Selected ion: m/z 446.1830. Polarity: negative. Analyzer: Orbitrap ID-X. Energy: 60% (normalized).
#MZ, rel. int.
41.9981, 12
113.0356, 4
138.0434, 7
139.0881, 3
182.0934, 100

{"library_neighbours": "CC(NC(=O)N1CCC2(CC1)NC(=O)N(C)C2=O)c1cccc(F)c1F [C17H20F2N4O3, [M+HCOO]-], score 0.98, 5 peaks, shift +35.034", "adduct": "[M-H]-", "candidate_formulas": "C24H25N5O4 (-0.8 ppm), C24H28ClF2N3O (+3.1 ppm), C22H24F3N5O2 (+4.6 ppm); 77 CHNOPSFCl formulas within 5 ppm", "formula": "C24H25N5O4", "diagnostic_ions": "41.9981 = cyanate", "groups": "amide; imide; urea; benzene ring; piperidine", "smiles": "CN1C(=O)NC2(CCN(C(=O)Nc3cccc(C(=O)N4CCc5ccccc54)c3)CC2)C1=O"}
